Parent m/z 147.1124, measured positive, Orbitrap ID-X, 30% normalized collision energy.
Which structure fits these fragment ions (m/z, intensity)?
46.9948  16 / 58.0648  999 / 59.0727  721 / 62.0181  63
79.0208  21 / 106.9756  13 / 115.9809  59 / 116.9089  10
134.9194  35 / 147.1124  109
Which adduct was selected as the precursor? [M+H]+. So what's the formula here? C6H15N2O2+. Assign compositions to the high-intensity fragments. 59.0727 C3H9N+, 58.0648 C3H8N+. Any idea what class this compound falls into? Organic acids and derivatives > Carboxylic acids and derivatives > Amino acids, peptides, and analogues. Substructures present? carboxylic acid. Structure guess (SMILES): C[N+](C)(C)NCCC(=O)O. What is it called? Mildronate.
